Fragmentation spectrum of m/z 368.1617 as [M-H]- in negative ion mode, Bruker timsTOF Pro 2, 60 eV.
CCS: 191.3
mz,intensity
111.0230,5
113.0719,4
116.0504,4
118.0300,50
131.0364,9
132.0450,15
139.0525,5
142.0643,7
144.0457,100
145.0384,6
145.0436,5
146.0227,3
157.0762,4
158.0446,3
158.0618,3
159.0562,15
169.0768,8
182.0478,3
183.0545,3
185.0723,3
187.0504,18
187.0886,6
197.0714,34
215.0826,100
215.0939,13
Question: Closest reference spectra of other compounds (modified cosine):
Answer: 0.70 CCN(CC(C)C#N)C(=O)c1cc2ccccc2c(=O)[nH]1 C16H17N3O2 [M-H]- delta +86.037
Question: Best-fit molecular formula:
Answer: C20H23N3O4
Question: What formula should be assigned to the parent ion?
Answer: C20H22N3O4-
Question: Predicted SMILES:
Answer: CCOc1ccccc1C(=O)N1CCCC1C(=O)NCc1ccc(O)nc1
